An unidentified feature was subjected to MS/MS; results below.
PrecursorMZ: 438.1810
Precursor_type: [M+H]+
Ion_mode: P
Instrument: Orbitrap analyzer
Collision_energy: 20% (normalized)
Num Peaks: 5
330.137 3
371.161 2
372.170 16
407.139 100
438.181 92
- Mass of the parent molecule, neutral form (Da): 437.1731
- Formula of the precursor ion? C22H25ClN7O+
- Annotate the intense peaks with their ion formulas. 407.139 C21H20ClN6O+
- Interpret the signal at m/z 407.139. C21H20ClN6O+
- Neutral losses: CH5N (methylamine) to 407.139
- Molecular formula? C22H24ClN7O
- In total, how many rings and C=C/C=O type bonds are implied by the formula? 14
- Moieties: amide; secondary amine; aniline nitrogen; benzene ring; piperazine; pyrimidine; aryl chloride
- Annotation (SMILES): CNC(=O)c1ccccc1Nc1nc(Nc2ccc(N3CCNCC3)cc2)ncc1Cl
